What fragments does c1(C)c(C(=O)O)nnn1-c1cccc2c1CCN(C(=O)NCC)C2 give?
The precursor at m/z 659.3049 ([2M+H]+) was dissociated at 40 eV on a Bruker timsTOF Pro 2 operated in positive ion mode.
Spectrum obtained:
high (>30%) at m/z 330.157 [C16H20N5O3+] / 158.097.
mid (5-30%) at m/z 170.097 / 213.099 / 187.125 [C12H15N2+].
